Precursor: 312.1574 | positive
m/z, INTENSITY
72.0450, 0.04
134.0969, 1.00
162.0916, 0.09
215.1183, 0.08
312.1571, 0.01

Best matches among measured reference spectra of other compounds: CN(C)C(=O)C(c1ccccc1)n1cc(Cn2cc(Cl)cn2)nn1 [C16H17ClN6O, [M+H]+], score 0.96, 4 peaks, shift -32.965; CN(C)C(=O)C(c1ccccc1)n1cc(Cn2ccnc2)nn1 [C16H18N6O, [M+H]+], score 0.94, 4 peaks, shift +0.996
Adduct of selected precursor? [M+H]+
Composition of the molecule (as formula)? C15H17N7O
What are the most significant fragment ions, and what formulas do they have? 162.0916 C10H12NO+, 134.0969 C9H12N+, 72.0450 C3H6NO+
Name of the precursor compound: N,N-dimethyl-2-phenyl-2-{4-[(1H-1,2,4-triazol-1-yl)methyl]-1H-1,2,3-triazol-1-yl}acetamide
Annotation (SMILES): CN(C)C(=O)C(c1ccccc1)n1cc(Cn2cncn2)nn1
Which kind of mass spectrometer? Bruker timsTOF Pro 2
Energy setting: 20 eV
Collision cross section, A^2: 177.5
